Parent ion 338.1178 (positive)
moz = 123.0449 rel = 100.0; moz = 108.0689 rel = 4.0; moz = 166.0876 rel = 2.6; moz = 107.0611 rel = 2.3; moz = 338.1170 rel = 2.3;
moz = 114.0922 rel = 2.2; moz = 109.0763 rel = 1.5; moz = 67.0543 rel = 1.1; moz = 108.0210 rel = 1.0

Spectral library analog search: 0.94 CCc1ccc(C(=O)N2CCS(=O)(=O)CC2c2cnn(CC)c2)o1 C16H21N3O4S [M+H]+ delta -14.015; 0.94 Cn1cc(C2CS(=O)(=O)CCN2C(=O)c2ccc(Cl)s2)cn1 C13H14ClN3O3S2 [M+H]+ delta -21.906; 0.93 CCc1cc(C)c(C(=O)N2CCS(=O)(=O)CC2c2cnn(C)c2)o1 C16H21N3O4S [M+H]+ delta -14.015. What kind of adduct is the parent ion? [M+H]+. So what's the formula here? C15H19N3O4S. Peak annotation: 123.0449 C7H7O2+, 108.0689 C6H8N2+. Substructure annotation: amide, sulfone, furan, pyrazole. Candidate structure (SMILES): c1(C2CS(=O)(=O)CCN2C(=O)c2ccc(CC)o2)cnn(C)c1. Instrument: Bruker timsTOF Pro 2. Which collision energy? 40 eV. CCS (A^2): 182.6.
